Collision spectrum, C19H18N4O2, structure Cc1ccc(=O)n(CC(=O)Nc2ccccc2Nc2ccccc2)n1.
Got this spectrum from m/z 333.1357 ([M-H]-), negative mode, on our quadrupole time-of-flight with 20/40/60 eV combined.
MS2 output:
95.038|12 / 96.045|10 / 123.056|36 (C6H7N2O-) / 132.032|4 (C7H4N2O-) / 183.091|2 (C12H11N2-) /
209.072|100 (C13H9N2O-) / 238.101|3 / 333.137|13 (C19H17N4O2-)
CCS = 190.3
